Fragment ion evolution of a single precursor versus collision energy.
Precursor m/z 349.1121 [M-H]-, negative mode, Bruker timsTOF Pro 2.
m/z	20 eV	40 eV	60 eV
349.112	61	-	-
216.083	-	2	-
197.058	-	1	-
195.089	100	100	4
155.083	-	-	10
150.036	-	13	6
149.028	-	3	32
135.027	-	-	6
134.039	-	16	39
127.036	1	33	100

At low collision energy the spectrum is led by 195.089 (C8H11N4O2-); at high energy, 127.036 (C7H5F2-) takes over.
{"fragments": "195.089 C8H11N4O2-; 150.036 C8H5FNO-; 134.039 C8H5FN-; 127.036 C7H5F2-", "formula": "C16H16F2N4O3", "smiles": "Nc1nnc(C23COCC2CN(C(=O)Cc2c(F)cccc2F)C3)o1"}
